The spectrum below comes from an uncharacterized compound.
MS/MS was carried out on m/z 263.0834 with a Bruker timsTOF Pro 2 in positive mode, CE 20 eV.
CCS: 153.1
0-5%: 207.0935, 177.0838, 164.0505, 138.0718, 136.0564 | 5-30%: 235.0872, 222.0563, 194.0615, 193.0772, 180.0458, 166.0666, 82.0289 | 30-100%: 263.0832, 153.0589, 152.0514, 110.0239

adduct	[M+H]+
formula	C13H11FN2O3
smiles	Cc1cc(C(=O)N2CCOc3cc(F)ccc32)on1
